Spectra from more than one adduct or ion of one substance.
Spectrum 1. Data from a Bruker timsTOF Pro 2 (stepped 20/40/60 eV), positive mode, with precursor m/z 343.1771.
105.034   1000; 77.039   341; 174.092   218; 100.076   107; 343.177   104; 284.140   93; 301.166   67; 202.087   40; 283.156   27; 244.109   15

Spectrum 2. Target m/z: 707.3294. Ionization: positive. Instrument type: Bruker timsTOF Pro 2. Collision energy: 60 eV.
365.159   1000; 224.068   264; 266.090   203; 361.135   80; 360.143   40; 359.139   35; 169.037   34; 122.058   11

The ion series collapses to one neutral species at 342.1698 from 343.1771 as [M+H]+; 342.1701 from 707.3294 as [2M+Na]+.
Q: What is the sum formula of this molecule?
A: C18H22N4O3
Q: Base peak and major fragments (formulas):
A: from the [2M+Na]+ precursor, 365.159 C18H22N4NaO3+, 266.090 C13H13N3NaO2+, 169.037 C8H6N2NaO+
Q: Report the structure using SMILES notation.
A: CC(=O)NC(C)(C)c1noc(C2CCCN2C(=O)c2ccccc2)n1
